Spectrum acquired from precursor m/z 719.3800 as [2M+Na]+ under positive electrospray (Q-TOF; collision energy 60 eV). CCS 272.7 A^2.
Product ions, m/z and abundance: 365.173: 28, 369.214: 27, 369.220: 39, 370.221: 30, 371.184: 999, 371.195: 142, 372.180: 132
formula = C21H24N4O
fragments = 371.184 C21H24N4NaO+
